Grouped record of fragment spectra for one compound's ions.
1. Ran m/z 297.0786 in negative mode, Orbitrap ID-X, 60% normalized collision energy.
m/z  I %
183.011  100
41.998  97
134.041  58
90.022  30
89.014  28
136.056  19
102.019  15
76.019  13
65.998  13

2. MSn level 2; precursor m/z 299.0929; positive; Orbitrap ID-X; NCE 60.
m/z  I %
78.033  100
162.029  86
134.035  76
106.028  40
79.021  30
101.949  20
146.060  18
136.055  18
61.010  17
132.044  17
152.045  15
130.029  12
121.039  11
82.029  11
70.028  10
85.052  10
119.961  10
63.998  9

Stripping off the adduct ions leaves 298.0859 from 297.0786 as [M-H]-, 298.0856 from 299.0929 as [M+H]+.
{"formula": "C15H11FN4O2", "fragments": "from the [M-H]- precursor, 136.056 C8H7FN-; 134.041 C8H5FN-; 41.998 CNO-", "smiles": "O=C(c1ccc2n[nH]c(=O)n2c1)N1CCc2cc(F)ccc21"}
